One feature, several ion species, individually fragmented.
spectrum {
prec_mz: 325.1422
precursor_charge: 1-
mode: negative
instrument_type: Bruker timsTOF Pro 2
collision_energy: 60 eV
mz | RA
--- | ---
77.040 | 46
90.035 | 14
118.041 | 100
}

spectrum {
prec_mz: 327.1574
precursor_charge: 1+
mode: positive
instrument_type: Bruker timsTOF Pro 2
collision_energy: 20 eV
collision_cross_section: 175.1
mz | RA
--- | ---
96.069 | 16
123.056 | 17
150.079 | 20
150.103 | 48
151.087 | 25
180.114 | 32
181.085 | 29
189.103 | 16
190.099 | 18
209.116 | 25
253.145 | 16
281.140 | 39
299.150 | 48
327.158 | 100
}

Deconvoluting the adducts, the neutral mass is 326.1495 from 325.1422 as [M-H]-, 326.1501 from 327.1574 as [M+H]+.
formula	C16H18N6O2
fragments	from the [M-H]- precursor, 118.041 C6H4N3-; 90.035 C6H4N-
smiles	Cn1nccc1C1OCCC1NC(=O)Cn1nnc2ccccc21
name	2-(1H-1,2,3-benzotriazol-1-yl)-N-[(2S,3S)-2-(1-methyl-1H-pyrazol-5-yl)oxolan-3-yl]acetamide
